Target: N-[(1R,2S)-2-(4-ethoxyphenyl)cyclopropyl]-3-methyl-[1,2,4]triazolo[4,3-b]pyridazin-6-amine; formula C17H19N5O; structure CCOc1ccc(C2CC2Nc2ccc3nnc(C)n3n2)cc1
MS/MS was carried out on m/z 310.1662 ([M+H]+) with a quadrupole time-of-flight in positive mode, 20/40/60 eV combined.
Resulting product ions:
major, >30%:
133.065, 310.167
moderate, 5-30%:
77.039, 103.055, 105.070, 107.050, 135.068, 161.095
Ion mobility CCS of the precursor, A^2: 181.4
